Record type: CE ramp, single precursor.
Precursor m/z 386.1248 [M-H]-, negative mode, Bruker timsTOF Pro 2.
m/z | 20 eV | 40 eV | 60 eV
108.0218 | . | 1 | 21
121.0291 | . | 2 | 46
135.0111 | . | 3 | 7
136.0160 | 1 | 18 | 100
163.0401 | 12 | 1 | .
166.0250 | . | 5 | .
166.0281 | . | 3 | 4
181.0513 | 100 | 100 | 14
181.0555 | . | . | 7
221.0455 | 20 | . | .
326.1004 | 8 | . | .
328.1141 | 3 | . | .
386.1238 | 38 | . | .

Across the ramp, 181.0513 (C9H9O4-) is the base peak at the low end and 136.0160 (C7H4O3-) at the high end.
Q: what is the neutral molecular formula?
C20H21NO7
Structure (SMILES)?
COC(=O)c1ccc(OC)cc1OCC(=O)Nc1ccc2c(c1)OCCCO2
Can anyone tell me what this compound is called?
methyl 2-{[(3,4-dihydro-2H-1,5-benzodioxepin-7-yl)carbamoyl]methoxy}-4-methoxybenzoate
